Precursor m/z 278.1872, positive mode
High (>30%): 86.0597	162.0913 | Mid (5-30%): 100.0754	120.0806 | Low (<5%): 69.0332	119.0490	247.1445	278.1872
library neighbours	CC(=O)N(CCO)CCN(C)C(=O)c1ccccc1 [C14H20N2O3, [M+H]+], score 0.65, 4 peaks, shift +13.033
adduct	[M+H]+
formula	C15H23N3O2
fragments	162.0913 C10H12NO+, 100.0754 C5H10NO+, 86.0597 C4H8NO+
rdbe	6
smiles	CNCCCC(=O)NC(C)c1cccc(NC(C)=O)c1
instrument	Orbitrap ID-X
collision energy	NCE 30%
